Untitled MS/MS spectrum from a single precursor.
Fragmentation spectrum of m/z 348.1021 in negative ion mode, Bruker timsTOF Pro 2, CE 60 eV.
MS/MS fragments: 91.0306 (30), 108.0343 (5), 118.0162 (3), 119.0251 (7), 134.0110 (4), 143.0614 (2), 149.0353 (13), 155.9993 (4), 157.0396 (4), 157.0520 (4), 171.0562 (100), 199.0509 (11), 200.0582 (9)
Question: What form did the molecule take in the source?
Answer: [M-H]-
Question: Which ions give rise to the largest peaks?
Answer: 200.0582 C11H8N2O2-; 199.0509 C11H7N2O2-; 171.0562 C10H7N2O-; 119.0251 C6H3N2O-; 91.0306 C5H3N2-
Question: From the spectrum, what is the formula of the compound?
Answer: C16H19N3O4S
Question: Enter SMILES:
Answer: Cc1ccoc1C(=O)Nc1ccc(S(=O)(=O)N2CCCCC2)cn1
Question: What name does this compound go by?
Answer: 3-methyl-N-[5-(piperidine-1-sulfonyl)pyridin-2-yl]furan-2-carboxamide
